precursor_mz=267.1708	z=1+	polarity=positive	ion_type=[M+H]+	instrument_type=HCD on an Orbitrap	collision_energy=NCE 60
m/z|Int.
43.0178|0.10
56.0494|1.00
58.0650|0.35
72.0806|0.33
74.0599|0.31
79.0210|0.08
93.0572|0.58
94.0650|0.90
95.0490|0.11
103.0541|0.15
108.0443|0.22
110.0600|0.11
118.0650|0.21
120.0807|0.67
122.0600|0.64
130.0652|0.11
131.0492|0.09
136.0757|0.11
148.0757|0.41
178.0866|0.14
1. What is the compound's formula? C14H22N2O3
2. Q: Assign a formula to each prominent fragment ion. 120.0807 C8H10N+, 94.0650 C6H8N+, 56.0494 C3H6N+
3. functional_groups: amide; alcohol; secondary amine; benzene ring
4. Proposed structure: CC(=O)Nc1ccc(OCC(O)CNC(C)C)cc1
5. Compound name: practolol
